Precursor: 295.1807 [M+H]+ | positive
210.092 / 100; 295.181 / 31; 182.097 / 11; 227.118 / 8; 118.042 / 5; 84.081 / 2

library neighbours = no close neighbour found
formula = C19H22N2O
precursor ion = C19H23N2O+
smiles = C(=O)(Nc1ccccc1)c1ccc(CNC2CCCC2)cc1
instrument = Bruker timsTOF Pro 2
collision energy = 20 eV
ccs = 186.9
